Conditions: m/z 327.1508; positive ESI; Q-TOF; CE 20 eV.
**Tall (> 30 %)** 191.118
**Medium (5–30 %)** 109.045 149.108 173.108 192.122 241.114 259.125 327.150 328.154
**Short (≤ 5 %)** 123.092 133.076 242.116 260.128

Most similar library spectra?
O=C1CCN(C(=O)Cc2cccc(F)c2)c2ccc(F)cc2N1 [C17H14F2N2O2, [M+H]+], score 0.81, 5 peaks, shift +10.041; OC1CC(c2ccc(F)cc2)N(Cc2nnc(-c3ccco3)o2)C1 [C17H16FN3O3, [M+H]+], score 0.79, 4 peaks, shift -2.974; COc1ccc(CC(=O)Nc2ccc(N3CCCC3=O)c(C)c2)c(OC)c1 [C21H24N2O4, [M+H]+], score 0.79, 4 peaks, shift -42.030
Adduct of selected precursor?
[M+H]+
From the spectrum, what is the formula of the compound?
C19H19FN2O2
MS2 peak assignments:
259.125 C15H16FN2O+, 241.114 C15H14FN2+, 173.108 C11H13N2+, 149.108 C9H13N2+, 109.045 C7H6F+
Double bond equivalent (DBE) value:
11
Which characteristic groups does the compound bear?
amide, lactam, benzene ring, aryl fluoride
Which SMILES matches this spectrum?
CC1CC(=O)N(C)c2ccccc2N1C(=O)Cc1ccccc1F
